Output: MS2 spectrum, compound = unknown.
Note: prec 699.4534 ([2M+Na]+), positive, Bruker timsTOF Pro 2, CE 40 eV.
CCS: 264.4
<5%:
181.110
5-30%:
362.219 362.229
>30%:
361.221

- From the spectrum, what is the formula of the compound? C17H30N4O3
- Putative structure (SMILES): O=C(CN1CCN(C(=O)CN2CCOCC2)CC1)N1CCCCC1
- Known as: 2-(morpholin-4-yl)-1-{4-[2-oxo-2-(piperidin-1-yl)ethyl]piperazin-1-yl}ethan-1-one
